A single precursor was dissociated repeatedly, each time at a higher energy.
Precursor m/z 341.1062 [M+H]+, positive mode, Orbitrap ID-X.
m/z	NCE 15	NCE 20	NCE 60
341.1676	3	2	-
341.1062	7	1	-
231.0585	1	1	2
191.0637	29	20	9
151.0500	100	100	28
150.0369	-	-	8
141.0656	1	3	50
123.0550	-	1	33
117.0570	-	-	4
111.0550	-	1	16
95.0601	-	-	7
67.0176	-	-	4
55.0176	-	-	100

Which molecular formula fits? C17H16N4O2S
Proposed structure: Cc1cc(=O)n(CC(=O)Nc2ccccc2-c2csc(C)n2)cn1
